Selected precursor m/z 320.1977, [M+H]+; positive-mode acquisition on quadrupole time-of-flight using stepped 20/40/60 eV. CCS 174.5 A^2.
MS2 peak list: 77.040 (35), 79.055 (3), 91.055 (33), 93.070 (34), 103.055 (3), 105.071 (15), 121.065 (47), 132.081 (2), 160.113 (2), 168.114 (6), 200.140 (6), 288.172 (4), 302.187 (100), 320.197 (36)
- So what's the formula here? C17H25N3O3
- SMILES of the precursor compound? COCCN1C(=O)NC2CN(Cc3ccc(CO)cc3)CCC21
